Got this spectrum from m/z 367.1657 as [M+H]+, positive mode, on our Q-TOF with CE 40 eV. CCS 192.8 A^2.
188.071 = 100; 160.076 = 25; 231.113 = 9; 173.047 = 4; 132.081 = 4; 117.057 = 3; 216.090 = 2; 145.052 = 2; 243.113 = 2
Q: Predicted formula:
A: C21H22N2O4
Q: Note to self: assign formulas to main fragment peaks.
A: 231.113 C13H15N2O2+, 188.071 C11H10NO2+, 160.076 C10H10NO+
Q: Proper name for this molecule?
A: 6-(8-methoxy-2,3,4,5-tetrahydro-1,4-benzoxazepine-4-carbonyl)-3,3-dimethyl-2,3-dihydro-1H-indol-2-one
Q: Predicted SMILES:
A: c1cc(C(=O)N2CCOc3cc(OC)ccc3C2)cc2c1C(C)(C)C(=O)N2
